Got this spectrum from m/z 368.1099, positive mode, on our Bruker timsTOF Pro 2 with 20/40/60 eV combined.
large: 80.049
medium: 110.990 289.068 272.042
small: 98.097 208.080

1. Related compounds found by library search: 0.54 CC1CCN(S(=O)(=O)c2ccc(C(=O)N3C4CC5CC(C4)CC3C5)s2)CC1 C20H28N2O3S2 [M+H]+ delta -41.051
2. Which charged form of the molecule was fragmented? [M+H]+
3. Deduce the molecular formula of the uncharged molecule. C16H21N3O3S2
4. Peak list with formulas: 289.068 C11H17N2O3S2+, 110.990 C5H3OS+, 80.049 C5H6N+
5. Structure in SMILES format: CC1CCN(S(=O)(=O)c2ccc(C(=O)NCc3ccc[nH]3)s2)CC1
